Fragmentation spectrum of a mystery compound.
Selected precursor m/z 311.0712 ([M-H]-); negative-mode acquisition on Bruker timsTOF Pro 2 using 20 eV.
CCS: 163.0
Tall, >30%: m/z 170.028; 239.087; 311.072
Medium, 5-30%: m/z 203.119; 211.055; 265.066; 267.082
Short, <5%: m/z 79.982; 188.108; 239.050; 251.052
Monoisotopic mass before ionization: 312.0780. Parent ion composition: C13H15N2O5S-. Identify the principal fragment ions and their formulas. 267.082 C12H15N2O3S-; 239.087 C11H15N2O2S-; 170.028 C7H8NO2S-. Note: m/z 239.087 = C11H15N2O2S-. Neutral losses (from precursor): CO2 (carbon dioxide) to 267.082. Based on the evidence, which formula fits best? C13H16N2O5S. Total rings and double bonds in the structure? 7. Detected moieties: carboxylic acid, amide, sulfonamide, benzene ring, pyrrolidine. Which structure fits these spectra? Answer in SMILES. c1(C(=O)N2CCCC2C(=O)O)ccc(S(N)(=O)=O)c(C)c1.
